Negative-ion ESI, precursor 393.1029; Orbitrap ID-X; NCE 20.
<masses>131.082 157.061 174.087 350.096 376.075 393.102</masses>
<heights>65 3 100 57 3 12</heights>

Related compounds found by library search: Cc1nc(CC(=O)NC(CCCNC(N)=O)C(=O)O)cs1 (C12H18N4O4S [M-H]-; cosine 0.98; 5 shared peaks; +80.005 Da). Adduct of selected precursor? [M-H]-. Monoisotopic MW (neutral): 394.1111. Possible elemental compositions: C17H19FN4O4S (-2.4 ppm), C15H22O12 (-2.4 ppm), C18H20F5O2P (-4.9 ppm); 89 CHNOPSFCl formulas within 5 ppm. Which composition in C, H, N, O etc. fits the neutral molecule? C17H19FN4O4S. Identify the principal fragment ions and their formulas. 350.096 C16H17FN3O3S-, 174.087 C6H12N3O3-, 131.082 C5H11N2O2-. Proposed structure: NC(=O)NCCCC(NC(=O)Cc1csc(-c2ccccc2F)n1)C(=O)O.
